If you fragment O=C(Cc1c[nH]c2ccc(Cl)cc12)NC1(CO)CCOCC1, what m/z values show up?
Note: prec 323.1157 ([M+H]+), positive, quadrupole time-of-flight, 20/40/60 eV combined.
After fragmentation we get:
- 97.0653,6 (C6H9O+)
- 101.0393,2 (C8H5+)
- 128.0499,8 (C9H6N+)
- 129.0569,6 (C9H7N+)
- 132.1022,6 (C6H14NO2+)
- 164.0266,100 (C9H7ClN+)
- 192.0215,4 (C10H7ClNO+)
- 209.0482,29 (C10H10ClN2O+)
- 305.1052,5 (C16H18ClN2O2+)
- 323.1155,10 (C16H20ClN2O3+)
